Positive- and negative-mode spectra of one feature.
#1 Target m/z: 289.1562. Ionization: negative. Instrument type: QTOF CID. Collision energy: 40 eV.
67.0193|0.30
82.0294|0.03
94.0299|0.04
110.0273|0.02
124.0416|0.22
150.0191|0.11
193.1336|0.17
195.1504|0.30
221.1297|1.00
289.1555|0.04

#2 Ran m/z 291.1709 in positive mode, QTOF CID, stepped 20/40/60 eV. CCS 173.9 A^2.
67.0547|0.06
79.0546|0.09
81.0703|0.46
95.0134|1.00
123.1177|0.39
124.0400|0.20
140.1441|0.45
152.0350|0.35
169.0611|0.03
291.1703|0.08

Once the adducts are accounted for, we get 290.1635 from 289.1562 as [M-H]-, 290.1636 from 291.1709 as [M+H]+.
Neutral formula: C16H22N2O3
Which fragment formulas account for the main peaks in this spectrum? from the [M-H]- precursor, 221.1297 C12H17N2O2-; 195.1504 C11H19N2O-; 193.1336 C11H17N2O-; 124.0416 C6H6NO2-; 67.0193 C4H3O-
SMILES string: CC(NC(=O)CNC(=O)c1ccoc1)C1CC2CCC1C2
